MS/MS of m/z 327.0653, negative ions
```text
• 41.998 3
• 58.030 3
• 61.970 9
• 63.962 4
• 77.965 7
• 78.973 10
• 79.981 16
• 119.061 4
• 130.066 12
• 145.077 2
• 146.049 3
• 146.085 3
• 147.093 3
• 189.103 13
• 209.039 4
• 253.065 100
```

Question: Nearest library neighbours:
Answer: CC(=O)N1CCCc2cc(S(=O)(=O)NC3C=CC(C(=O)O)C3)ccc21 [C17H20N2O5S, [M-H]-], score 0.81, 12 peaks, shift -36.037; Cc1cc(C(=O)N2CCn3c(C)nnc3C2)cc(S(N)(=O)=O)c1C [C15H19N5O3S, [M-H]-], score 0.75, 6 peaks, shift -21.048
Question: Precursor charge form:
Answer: [M-H]-
Question: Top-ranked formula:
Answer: C13H16N2O6S
Question: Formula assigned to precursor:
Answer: C13H15N2O6S-
Question: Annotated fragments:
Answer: 253.065 C11H13N2O3S-, 130.066 C9H8N-, 79.981 H2NO2S-, 78.973 HNO2S-, 61.970 NOS-
Question: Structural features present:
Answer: carboxylic acid, amide, sulfonamide, benzene ring
Question: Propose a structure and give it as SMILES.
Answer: CC(=O)N1CCCc2cc(S(=O)(=O)NOCC(=O)O)ccc21
Question: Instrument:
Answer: Orbitrap ID-X, MSn scans merged into one pseudo-MS2
Question: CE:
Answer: stepped or merged NCE 15/20/40/60
